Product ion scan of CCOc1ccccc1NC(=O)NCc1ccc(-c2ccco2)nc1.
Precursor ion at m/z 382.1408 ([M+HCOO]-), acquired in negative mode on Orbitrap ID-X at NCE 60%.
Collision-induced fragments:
44.9977 100
108.0448 57 C6H6NO-
107.0370 26 C6H5NO-
144.0448 4 C9H6NO-
